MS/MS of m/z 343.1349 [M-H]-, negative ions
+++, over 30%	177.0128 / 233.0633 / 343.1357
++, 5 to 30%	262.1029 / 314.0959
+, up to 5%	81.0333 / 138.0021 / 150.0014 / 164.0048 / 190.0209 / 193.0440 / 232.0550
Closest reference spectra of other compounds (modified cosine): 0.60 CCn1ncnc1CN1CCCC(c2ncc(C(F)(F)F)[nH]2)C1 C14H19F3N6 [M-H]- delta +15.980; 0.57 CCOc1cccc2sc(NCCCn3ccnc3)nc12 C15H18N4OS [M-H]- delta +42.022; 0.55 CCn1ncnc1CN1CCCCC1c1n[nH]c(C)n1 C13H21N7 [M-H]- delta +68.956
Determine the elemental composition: C16H20N6OS
Peak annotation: 314.0959 C14H14N6OS-; 262.1029 C13H16N3OS-; 177.0128 C8H5N2OS-
Q: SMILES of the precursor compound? N1(Cc2nc[nH]n2)CCN(c2nc3ccc(OCC)cc3s2)CC1
MS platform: Bruker timsTOF Pro 2
Which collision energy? 20/40/60 eV combined
Collision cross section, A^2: 194.9
